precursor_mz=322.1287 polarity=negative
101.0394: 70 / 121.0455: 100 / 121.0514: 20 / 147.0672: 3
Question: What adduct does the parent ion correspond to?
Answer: [M-H]-
Question: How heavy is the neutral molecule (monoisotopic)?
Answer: 323.1355
Question: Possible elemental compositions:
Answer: C17H22FNO2S (+1.4 ppm), C14H21ClF3N3 (-5.1 ppm), C10H19F2N7OS (+6.2 ppm), C7H17F4N7O3 (+9.5 ppm); 39 CHNOPSFCl formulas within 10 ppm
Question: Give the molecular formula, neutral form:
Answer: C17H22FNO2S
Question: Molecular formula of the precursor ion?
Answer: C17H21FNO2S-
Question: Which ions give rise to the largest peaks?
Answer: 121.0455 C8H6F-; 101.0394 C8H5-
Question: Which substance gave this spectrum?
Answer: 1-(3-fluorophenyl)-N-[(4-hydroxythian-4-yl)methyl]cyclobutane-1-carboxamide
Question: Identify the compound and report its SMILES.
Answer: O=C(NCC1(O)CCSCC1)C1(c2cccc(F)c2)CCC1
Question: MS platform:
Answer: Bruker timsTOF Pro 2
Question: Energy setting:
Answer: 60 eV
Question: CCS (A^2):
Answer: 176.0
